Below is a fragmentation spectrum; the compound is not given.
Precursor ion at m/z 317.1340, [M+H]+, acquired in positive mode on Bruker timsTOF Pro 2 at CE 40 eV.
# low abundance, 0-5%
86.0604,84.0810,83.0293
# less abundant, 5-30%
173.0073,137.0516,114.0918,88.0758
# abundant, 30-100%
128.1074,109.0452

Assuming [M+H]+, subtracting the adduct gives 317.1340 - 1.0073 = 316.1267 Da for the neutral.
Accurate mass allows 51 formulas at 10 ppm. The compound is C14H21FN2O3S (+3.3 ppm, 5 rings plus double bonds).
Annotated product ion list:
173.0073 C7H6FO2S+, loss of C7H16N2O
128.1074 C7H14NO+, loss of C7H8FNO2S
114.0918 C6H12NO+, loss of C8H10FNO2S
109.0452 C7H6F+, loss of C7H16N2O3S; fluorobenzyl
88.0758 C4H10NO+, loss of C10H12FNO2S
86.0604 C4H8NO+, loss of C10H14FNO2S
84.0810 C5H10N+, loss of C9H12FNO3S
Cleavage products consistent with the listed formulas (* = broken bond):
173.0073 *S(=O)(=O)c1ccc(C)c(F)c1
128.1074 *CC(C)N1CCOCC1
114.0918 *C(C)N1CCOCC1
109.0452 *c1ccc(C)c(F)c1
ID: Cc1ccc(S(=O)(=O)NCC(C)N2CCOCC2)cc1F  FORMULA: C14H21FN2O3S
